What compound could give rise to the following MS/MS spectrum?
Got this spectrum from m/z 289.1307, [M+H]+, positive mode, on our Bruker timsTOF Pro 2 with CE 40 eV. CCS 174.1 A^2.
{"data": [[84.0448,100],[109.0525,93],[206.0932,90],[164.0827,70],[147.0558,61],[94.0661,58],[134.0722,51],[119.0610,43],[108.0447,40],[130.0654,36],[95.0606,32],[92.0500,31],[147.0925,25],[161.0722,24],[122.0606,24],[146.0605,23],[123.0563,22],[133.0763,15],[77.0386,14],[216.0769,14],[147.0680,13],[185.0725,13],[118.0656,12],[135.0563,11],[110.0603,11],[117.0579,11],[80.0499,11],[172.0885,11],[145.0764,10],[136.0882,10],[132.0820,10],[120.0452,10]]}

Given [M+H]+, one obtains M = 289.1307 - 1.0073 = 288.1234 Da.
Neutral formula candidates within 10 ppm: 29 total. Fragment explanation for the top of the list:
C14H16N4O3 +4.1 ppm, 100%
C9H17ClN8O +7.1 ppm, 83%
C8H17N8O2P +7.7 ppm, 100%
C9H14F2N8O -8.5 ppm, 99%
Rather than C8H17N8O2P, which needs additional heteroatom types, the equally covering C14H16N4O3 is selected (+4.1 ppm, RDBE 9).
MS2 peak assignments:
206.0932 C10H12N3O2+, loss of C4H5NO
164.0827 C8H10N3O+, loss of C6H7NO2
147.0558 C8H7N2O+, loss of C6H10N2O2
119.0610 C7H7N2+, loss of C7H10N2O3
108.0447 C6H6NO+, loss of C8H11N3O2
94.0661 C6H8N+, loss of C8H9N3O3
84.0448 C4H6NO+, loss of C10H11N3O2
Best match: Cc1nc(COc2ccc(NC(=O)C3(N)CC3)cc2)no1 [C14H16N4O3]
